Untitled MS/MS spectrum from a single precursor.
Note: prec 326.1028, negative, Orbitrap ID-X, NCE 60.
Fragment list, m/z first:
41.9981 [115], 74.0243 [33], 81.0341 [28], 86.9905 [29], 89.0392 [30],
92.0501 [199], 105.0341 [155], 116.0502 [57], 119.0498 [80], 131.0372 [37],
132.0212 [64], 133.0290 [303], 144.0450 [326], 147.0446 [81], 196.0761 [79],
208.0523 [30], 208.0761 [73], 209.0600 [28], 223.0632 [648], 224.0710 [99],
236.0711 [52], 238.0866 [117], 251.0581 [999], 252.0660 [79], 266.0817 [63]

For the [M-H]- case the neutral comes to 326.1028 + 1.0073 = 327.1101 Da.
Candidate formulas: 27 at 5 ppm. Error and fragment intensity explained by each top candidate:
C13H18ClN5O3 +0.8 ppm, 97%
C12H18N5O4P +1.3 ppm, 99%
C18H17NO5 -1.8 ppm, 99%
C11H14FN7O4 +2.9 ppm, 99%
Tied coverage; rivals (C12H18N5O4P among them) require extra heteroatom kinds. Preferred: C18H17NO5, -1.8 ppm, RDBE 11.
Fragment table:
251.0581 C15H9NO3-, loss of C3H7O2
238.0866 C15H12NO2-, loss of C3H4O3
147.0446 C9H7O2-, loss of C9H9NO3
144.0450 C9H6NO-, loss of C9H10O4
133.0290 C8H5O2-, loss of C10H11NO3
119.0498 C8H7O-, loss of C10H9NO4
105.0341 C7H5O-, loss of C11H11NO4
92.0501 C6H6N-, loss of C12H10O5
41.9981 CNO-, loss of C17H16O4; cyanate
Structural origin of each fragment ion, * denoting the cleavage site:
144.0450 *C=CC(=O)Nc1ccccc1*
92.0501 *Nc1ccccc1*
Class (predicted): Phenylpropanoids and polyketides > Cinnamic acids and derivatives > Cinnamic acid amides
Matched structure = tranilast, C18H17NO5, COc1ccc(C=CC(=O)Nc2ccccc2C(=O)O)cc1OC
